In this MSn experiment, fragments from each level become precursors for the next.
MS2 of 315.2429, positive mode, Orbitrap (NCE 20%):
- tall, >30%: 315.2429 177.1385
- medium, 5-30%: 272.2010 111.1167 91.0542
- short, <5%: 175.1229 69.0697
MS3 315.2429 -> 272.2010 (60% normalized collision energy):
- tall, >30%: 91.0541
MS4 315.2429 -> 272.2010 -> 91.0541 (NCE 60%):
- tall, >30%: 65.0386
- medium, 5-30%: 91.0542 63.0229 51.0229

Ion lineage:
C20H31N2O+ -(C2H5N)-> C18H26NO+ -(C11H19NO)-> C7H7+
1. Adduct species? [M+H]+
2. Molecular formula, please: C20H30N2O
3. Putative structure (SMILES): CCC1CCC(C(=O)N2CCN(Cc3ccccc3)CC2)CC1
